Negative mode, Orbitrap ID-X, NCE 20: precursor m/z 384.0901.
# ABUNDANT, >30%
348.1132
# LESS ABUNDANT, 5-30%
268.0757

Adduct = [M+Cl]-
Formula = C15H19N5O3S
Precursor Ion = C15H19ClN5O3S-
Fragments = 348.1132 C15H18N5O3S-, 268.0757 C11H14N3O3S-
Smiles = CC(C)(O)CNS(=O)(=O)c1ccc(C#N)cc1NCc1ccn[nH]1
